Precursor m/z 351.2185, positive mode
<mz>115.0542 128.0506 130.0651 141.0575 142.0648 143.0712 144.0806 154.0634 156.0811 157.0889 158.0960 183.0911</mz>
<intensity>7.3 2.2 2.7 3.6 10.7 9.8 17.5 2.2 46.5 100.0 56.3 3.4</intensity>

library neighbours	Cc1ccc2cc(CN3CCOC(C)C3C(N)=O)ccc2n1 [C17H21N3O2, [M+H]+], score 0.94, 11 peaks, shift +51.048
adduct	[M+H]+
neutral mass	350.2107
formula	C21H26N4O
fragments	158.0960 C11H12N+; 157.0889 C11H11N+; 156.0811 C11H10N+
smiles	o1nc(C)c(CN2CCN(Cc3ccc4nc(C)ccc4c3)CC2)c1C
instrument	Bruker timsTOF Pro 2
collision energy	60 eV
ccs	193.9
